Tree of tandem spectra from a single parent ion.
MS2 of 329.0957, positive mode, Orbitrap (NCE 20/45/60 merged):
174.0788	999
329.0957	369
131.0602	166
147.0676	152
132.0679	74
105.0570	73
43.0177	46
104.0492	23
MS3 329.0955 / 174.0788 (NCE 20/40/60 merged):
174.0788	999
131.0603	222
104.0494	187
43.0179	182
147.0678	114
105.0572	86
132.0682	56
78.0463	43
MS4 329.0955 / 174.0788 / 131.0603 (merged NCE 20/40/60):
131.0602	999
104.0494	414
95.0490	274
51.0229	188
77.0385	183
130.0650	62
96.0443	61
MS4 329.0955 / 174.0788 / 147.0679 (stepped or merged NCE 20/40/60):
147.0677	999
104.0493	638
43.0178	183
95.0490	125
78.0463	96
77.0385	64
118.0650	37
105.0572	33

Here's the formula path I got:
C17H17N2O3S+, minus C7H7O2S gives C10H10N2O+, minus C2H3O gives C8H7N2+
C17H17N2O3S+, minus C7H7O2S gives C10H10N2O+, minus CHN gives C9H9NO+
{"adduct": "[M+H]+", "formula": "C17H16N2O3S", "smiles": "n1cc(-c2ccc(NS(=O)(=O)c3ccccc3C)cc2)oc1C"}
